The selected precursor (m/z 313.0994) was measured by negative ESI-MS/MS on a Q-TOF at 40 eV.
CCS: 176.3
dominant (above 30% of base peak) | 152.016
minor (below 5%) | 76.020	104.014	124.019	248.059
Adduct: [M-H]-
Formula: C17H15FN2O3
Smiles: COCC(=O)Nc1ccc(OCc2cccc(C#N)c2)c(F)c1
Name: N-{4-[(3-cyanophenyl)methoxy]-3-fluorophenyl}-2-methoxyacetamide
